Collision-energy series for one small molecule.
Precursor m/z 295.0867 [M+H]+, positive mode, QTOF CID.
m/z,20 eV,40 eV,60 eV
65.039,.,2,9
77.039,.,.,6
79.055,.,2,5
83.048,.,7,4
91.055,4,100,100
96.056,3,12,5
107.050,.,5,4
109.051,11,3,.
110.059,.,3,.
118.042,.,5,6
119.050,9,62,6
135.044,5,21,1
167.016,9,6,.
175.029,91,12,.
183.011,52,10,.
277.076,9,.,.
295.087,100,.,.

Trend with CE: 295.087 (C12H15N4O3S+) dominant early, 91.055 (C7H7+) dominant late.
Main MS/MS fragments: 183.011 C8H7O3S+; 119.050 C8H7O+; 109.051 C4H5N4+; 96.056 C4H6N3+; 91.055 C7H7+. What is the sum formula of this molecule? C12H14N4O3S. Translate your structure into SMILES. O=S(=O)(NCCc1ncn[nH]1)c1cccc2c1OCC2.
